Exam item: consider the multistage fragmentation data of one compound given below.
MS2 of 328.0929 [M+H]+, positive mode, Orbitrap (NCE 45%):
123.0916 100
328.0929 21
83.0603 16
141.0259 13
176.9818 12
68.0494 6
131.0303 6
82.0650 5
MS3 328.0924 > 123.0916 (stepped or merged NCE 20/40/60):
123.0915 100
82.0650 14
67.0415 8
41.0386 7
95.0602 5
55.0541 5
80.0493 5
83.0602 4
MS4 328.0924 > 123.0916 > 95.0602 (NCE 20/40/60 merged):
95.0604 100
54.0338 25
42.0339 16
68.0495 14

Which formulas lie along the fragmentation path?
C14H16F2N3O2S+ -(C7H5F2NO2S)-> C7H11N2+ -(C2H4)-> C5H7N2+
Molecular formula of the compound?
C14H15F2N3O2S
What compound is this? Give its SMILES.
Cc1nccn1CC1CN(S(=O)(=O)c2cc(F)cc(F)c2)C1
